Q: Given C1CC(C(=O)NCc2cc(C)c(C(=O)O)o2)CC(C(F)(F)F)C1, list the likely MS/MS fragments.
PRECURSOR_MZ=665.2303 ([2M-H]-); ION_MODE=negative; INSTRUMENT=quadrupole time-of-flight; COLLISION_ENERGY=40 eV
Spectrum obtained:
msms = {194.080: (83, "C8H11F3NO-"), 228.103: (3, "C14H14NO2-"), 248.109: (3, "C14H15FNO2-"), 268.117: 7, 288.122: (89, "C14H17F3NO2-"), 332.112: (100, "C15H17F3NO4-")}
Ion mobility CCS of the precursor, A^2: 250.5
